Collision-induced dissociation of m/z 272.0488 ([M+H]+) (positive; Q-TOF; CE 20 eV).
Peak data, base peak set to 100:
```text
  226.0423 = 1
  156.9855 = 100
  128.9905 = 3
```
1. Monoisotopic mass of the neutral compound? 271.0411
2. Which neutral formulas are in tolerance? C12H11ClFNO3 (+1.4 ppm), C8H12F3N3S2 (-3.5 ppm), C10H8ClF2N5 (-7.8 ppm), C9H9N3O7 (-9.3 ppm); 32 CHNOPSFCl formulas within 10 ppm
3. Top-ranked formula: C12H11ClFNO3
4. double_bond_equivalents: 7
5. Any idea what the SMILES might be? O=C(O)CN(C(=O)c1cccc(F)c1Cl)C1CC1
